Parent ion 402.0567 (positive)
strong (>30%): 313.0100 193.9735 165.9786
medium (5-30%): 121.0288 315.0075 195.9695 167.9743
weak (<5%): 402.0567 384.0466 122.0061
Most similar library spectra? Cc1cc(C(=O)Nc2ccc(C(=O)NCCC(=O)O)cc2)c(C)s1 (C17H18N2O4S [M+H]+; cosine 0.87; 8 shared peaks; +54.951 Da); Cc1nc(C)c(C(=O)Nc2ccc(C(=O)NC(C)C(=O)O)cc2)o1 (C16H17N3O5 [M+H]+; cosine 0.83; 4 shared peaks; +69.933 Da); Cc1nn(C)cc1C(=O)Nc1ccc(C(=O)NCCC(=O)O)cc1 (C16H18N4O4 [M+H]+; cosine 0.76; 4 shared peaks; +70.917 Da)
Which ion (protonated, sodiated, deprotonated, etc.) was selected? [M+H]+
What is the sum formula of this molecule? C18H15N3O4S2
Precursor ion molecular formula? C18H16N3O4S2+
Neutral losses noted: H2O (water) to 384.0466
SMILES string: O=C(O)CCNC(=O)c1ccc(NC(=O)c2cnc(-c3ccsc3)s2)cc1
Instrument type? Bruker timsTOF Pro 2
CE: stepped 20/40/60 eV
CCS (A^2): 205.6
